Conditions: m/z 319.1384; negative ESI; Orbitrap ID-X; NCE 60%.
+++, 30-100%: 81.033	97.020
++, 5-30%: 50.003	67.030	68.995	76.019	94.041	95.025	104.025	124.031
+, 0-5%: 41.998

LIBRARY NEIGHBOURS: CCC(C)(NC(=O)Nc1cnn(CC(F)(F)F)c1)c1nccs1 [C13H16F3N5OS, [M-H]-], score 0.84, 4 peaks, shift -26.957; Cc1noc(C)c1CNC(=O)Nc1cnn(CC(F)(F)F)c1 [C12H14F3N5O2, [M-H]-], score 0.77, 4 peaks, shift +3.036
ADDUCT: [M-H]-
CANDIDATE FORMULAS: C13H19F3N4O2 (-1.0 ppm), C11H24N6OS2 (+1.2 ppm), C12H23F3O6 (+3.1 ppm), C18H24O3S (+3.3 ppm); 17 CHNOPSFCl formulas within 5 ppm
FORMULA: C13H19F3N4O2
SMILES: CC1(C)CC(NC(=O)Nc2cnn(CC(F)(F)F)c2)CCO1
